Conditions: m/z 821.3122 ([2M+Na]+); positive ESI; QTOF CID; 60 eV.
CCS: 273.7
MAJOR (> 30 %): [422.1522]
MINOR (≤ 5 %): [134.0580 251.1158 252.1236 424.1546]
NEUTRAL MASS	399.1617
FORMULA	C21H25N3O3S
RDBE	11
SMILES	C1(=O)CCCN1CCC1CN(Cc2ccccc2S(N)(=O)=O)c2ccccc21
